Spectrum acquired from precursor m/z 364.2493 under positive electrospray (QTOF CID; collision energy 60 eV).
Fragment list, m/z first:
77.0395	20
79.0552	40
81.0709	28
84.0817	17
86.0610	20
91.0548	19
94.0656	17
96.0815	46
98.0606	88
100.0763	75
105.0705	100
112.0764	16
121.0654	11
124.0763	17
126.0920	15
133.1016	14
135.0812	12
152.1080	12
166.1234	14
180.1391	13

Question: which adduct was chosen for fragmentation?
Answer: [M+H]+
Question: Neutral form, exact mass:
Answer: 363.2410
Question: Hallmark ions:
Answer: 100.0763 = methylene-morpholinium, 77.0395 = phenyl
Question: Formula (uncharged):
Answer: C21H33NO4
Question: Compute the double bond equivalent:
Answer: 6
Question: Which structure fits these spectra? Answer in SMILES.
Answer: c1(C)cccc(C)c1OCC(O)CN1CCOCC1C1CCCCC1O
Question: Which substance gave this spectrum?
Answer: 2-{4-[3-(2,6-dimethylphenoxy)-2-hydroxypropyl]morpholin-3-yl}cyclohexan-1-ol
